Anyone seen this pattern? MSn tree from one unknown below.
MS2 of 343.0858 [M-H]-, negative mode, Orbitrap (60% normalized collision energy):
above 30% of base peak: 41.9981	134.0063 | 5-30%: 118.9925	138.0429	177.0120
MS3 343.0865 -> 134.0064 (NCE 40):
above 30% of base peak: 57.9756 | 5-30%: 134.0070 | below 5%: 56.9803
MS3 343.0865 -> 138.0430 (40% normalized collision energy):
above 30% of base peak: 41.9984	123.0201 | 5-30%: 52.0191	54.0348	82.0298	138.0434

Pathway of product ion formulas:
C16H15N4O3S- -(C9H11N3O3)-> C7H4NS-
C16H15N4O3S- -(C10H9N2OS)-> C6H6N2O2-
Q: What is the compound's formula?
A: C16H16N4O3S
Q: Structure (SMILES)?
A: CN1C(=O)NC2(CCN(C(=O)c3ccc4ncsc4c3)CC2)C1=O
